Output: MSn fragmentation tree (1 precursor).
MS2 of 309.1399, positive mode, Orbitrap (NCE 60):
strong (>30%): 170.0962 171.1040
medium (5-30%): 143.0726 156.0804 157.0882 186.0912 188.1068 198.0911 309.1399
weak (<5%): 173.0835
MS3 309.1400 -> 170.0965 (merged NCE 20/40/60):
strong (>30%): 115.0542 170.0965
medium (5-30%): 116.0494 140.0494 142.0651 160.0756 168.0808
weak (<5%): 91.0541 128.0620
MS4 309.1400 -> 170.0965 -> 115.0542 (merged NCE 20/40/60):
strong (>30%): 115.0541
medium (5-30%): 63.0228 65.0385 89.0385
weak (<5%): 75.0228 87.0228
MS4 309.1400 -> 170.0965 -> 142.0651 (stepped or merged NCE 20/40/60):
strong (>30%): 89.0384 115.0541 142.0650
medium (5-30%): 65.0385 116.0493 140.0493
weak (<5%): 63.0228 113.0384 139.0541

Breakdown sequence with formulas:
C19H18FN2O+ -(C7H6FNO)-> C12H12N+ -(C3H5N)-> C9H7+
C19H18FN2O+ -(C7H6FNO)-> C12H12N+ -(C2H4)-> C10H8N+
{"adduct": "[M+H]+", "formula": "C19H17FN2O", "smiles": "CCc1nc2ccccc2c(C(=O)Nc2ccc(F)cc2)c1C"}
